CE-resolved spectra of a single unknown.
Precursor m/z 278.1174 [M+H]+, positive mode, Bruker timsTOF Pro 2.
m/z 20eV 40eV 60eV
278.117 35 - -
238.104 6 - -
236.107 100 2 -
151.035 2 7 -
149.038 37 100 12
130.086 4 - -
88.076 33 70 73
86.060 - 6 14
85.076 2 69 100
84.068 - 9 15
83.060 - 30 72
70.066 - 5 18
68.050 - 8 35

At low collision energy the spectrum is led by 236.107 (C8H18N3O3S+); at high energy, 85.076 (C4H9N2+) takes over.
1. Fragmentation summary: 236.107 C8H18N3O3S+, 149.038 C4H9N2O2S+, 88.076 C4H10NO+, 86.060 C4H8NO+, 85.076 C4H9N2+, 84.068 C4H8N2+, 83.060 C4H7N2+, 70.066 C4H8N+
2. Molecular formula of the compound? C10H19N3O4S
3. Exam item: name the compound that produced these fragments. 1-[4-(morpholine-4-sulfonyl)piperazin-1-yl]ethan-1-one
4. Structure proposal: CC(=O)N1CCN(S(=O)(=O)N2CCOCC2)CC1
